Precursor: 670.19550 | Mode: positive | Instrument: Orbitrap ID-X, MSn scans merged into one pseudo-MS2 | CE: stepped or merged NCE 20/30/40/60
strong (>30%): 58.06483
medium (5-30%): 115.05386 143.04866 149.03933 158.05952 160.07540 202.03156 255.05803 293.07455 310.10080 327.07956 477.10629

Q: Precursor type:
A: [M+H]+
Q: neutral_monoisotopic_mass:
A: 669.1880
Q: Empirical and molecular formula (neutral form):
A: C35H32FN5O4S2
Q: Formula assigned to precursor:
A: C35H33FN5O4S2+
Q: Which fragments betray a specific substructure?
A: 58.06483 = dimethyliminium
Q: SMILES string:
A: CN(C)CC#Cc1ccc(OCCCc2sc(N3CCc4cccc(C(=O)Nc5nc6ccccc6s5)c4C3)nc2C(=O)O)c(F)c1
